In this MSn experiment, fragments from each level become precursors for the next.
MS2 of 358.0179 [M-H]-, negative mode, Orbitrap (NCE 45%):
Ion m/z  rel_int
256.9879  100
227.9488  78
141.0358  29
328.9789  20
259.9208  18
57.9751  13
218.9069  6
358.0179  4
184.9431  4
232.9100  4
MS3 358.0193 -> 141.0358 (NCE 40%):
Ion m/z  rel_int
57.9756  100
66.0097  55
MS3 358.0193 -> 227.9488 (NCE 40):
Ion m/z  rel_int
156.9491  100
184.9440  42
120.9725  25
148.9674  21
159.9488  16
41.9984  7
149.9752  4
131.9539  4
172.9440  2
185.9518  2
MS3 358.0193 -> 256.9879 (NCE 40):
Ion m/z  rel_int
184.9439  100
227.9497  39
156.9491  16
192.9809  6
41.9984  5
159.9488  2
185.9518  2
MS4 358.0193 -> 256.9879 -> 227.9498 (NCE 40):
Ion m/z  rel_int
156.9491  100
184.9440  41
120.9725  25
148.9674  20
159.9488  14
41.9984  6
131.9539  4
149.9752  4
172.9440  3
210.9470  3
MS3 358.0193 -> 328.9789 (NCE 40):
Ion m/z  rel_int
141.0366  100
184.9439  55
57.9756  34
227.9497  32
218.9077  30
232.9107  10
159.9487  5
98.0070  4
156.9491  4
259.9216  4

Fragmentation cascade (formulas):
C14H14Cl2N3O2S- -(C2H5)-> C12H9Cl2N3O2S-
1. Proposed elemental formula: C14H15Cl2N3O2S
2. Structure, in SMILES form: CCOc1c(Cl)cc(C(=O)Nc2nnc(C(C)C)s2)cc1Cl
